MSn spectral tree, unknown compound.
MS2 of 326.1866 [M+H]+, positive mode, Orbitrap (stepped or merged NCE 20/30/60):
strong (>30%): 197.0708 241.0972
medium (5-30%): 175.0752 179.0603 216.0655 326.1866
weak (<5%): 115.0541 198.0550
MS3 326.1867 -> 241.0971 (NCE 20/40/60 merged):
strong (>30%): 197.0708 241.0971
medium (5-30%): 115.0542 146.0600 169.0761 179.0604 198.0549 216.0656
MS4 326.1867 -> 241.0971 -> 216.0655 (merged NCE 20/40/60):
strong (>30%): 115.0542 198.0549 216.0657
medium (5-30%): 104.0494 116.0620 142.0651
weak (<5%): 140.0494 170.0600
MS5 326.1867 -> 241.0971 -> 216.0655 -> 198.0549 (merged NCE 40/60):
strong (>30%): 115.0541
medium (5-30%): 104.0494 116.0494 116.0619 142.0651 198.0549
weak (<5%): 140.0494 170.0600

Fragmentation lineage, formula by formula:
C19H24N3O2+ -(C5H11N)-> C14H13N2O2+
1. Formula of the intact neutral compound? C19H23N3O2
2. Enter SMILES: CCN(CCNC(=O)c1ccc(-c2ccccc2)[nH]c1=O)C1CC1
